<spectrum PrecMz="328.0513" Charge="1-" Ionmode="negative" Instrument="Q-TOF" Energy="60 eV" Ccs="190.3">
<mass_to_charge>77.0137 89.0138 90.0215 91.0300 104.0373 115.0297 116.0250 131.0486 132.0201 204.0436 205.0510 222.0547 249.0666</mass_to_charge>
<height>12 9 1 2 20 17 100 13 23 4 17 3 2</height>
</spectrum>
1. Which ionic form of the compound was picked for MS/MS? [M-H]-
2. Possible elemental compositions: C15H17Cl2NO3 (+0.1 ppm), C14H11N5O3S (+1.0 ppm), C13H15NO7S (+5.0 ppm); 81 CHNOPSFCl formulas within 10 ppm
3. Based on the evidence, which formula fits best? C14H11N5O3S
4. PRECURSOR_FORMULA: C14H10N5O3S-
5. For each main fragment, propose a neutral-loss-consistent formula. 205.0510 C12H5N4-; 132.0201 C6H2N3O-; 116.0250 C6H2N3-; 115.0297 C7H3N2-; 89.0138 C5HN2-
6. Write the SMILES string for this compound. S(C)(=O)(=O)Nc1cccc(-c2noc(-c3cc(C#N)c[nH]3)n2)c1
